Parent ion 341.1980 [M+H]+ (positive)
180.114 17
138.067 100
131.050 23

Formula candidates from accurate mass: C19H24N4O2 (+2.3 ppm), C9H25FN10OS (-3.0 ppm), C18H28O6 (+6.3 ppm), C16H34ClO3P (-7.9 ppm); 37 CHNOPSFCl formulas within 10 ppm. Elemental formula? C19H24N4O2. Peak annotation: 180.114 C9H14N3O+, 138.067 C6H8N3O+, 131.050 C9H7O+. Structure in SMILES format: Cc1nn(C(C)C)c(C)c1NC(=O)N(C)Cc1cc2ccccc2o1. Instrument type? Bruker timsTOF Pro 2. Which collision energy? 40 eV. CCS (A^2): 187.8.
